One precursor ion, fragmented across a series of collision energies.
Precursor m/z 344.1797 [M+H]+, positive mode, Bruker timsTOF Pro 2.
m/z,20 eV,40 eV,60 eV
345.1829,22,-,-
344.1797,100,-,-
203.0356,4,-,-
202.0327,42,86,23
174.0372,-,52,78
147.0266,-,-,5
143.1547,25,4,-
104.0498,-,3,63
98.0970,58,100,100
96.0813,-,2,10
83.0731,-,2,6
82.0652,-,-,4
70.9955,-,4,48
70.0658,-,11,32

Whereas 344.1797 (C19H26N3OS+) is the most intense fragment under gentle conditions, 98.0970 (C6H12N+) prevails under harsh ones.
FRAGMENTS	202.0327 C11H8NOS+; 174.0372 C10H8NS+; 143.1547 C8H19N2+; 98.0970 C6H12N+; 70.0658 C4H8N+
FORMULA	C19H25N3OS
SMILES	CCN(C(=O)Cc1csc(-c2ccccc2)n1)C1CCN(C)CC1
